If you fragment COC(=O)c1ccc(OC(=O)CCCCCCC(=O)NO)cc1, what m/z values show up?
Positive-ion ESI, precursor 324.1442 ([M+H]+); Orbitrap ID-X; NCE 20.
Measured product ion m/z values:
high (above 30% of base peak): 172.0970
mid (5-30%): 55.0541	83.0853	121.0283	139.0753	154.0863	157.0860	190.1076
